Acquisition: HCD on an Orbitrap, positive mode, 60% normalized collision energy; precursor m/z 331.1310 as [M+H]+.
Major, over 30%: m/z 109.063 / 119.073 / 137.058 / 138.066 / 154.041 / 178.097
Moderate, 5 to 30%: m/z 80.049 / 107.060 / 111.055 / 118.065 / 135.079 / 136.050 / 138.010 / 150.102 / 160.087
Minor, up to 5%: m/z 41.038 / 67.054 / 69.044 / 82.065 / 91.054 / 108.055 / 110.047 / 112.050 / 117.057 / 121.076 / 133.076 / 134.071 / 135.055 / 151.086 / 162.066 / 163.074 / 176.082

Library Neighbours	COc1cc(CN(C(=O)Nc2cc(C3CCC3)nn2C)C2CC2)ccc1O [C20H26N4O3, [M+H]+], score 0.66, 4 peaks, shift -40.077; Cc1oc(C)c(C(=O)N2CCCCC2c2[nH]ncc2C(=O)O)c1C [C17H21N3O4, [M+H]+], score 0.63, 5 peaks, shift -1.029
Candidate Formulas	C11H20F2N2O7 (-0.4 ppm), C15H23O6P (+1.5 ppm), C17H19ClN4O (-3.1 ppm); 31 CHNOPSFCl formulas within 5 ppm
Formula	C17H19ClN4O
Groups	aniline nitrogen, benzene ring, piperazine, aryl chloride
Smiles	O=c1c(N2CCN(c3ccccc3Cl)CC2)nccn1C1CC1
